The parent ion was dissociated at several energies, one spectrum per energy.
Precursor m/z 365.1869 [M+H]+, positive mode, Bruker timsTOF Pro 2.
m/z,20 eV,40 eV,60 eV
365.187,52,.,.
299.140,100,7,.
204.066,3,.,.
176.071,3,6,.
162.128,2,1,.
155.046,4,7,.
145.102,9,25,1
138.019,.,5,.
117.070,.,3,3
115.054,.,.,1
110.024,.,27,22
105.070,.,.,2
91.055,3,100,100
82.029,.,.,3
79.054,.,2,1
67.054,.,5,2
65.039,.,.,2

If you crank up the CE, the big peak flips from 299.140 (C17H19N2O3+) to 91.055 (C7H7+).
{"fragments": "299.140 C17H19N2O3+, 145.102 C11H13+, 110.024 C5H4NO2+, 91.055 C7H7+", "formula": "C22H24N2O3", "smiles": "C1C2C=CC1C1C(=O)N(CC(=O)NCC3(c4ccccc4)CCC3)C(=O)C21"}
